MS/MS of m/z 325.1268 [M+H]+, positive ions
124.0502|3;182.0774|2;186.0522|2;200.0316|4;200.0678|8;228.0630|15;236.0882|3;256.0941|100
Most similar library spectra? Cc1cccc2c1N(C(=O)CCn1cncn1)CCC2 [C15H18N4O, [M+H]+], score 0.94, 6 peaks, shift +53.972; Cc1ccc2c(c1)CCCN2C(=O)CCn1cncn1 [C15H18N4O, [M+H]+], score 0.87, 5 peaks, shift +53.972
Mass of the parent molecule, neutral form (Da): 324.1198
Give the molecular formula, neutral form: C15H15F3N4O
Write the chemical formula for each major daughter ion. 256.0941 C13H13F3NO+; 236.0882 C13H12F2NO+; 228.0630 C11H9F3NO+; 200.0678 C10H9F3N+; 200.0316 C9H5F3NO+
Does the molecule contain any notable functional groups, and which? amide, benzene ring, trifluoromethyl
SMILES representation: O=C(CCn1ccnn1)N1CCCc2cc(C(F)(F)F)ccc21
Which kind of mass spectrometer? Orbitrap ID-X
Collision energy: NCE 30%
